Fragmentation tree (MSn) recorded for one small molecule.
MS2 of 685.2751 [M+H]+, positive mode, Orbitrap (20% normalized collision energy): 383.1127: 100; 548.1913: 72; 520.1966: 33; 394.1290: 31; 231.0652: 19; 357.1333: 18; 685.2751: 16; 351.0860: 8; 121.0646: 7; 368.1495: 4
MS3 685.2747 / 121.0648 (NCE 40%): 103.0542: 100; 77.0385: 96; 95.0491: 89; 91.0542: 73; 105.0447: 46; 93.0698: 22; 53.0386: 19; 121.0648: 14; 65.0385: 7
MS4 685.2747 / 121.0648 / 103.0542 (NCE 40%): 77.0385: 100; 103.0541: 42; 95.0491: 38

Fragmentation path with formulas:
C38H41N2O10+, minus C30H32N2O9 gives C8H9O+, minus H2O gives C8H7+
1. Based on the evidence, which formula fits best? C38H40N2O10
2. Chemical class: Aryltetralin lignans
3. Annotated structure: COc1cc(C2c3c(cc(OC)c(O)c3OC)C=C(C(=O)NCCc3ccc(O)cc3)C2C(=O)NCCc2ccc(O)cc2)cc(OC)c1O
4. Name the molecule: C38H40N2O10
5. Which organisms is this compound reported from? Monascus pilosus, Litsea hypophaea
